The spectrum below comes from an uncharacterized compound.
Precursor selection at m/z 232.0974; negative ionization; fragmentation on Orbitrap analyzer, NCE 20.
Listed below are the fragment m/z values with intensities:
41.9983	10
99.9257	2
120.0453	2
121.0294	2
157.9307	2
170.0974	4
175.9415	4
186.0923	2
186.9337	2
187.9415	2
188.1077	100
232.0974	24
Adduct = [M-H]-
Formula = C13H15NO3
Smiles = CC(C)C(C(=O)O)N1Cc2ccccc2C1=O
Name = (2R)-3-methyl-2-(1-oxo-2,3-dihydro-1H-isoindol-2-yl)butanoic acid
